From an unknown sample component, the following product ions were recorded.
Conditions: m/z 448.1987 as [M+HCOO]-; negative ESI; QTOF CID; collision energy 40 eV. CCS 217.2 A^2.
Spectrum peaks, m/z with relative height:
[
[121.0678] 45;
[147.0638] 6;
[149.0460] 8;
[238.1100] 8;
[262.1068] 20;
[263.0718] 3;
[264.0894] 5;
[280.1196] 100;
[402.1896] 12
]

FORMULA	C23H25N5O2
SMILES	Cc1ccc(C)c(OCC(O)Cn2cnc3c(NCc4ccccc4)ncnc32)c1
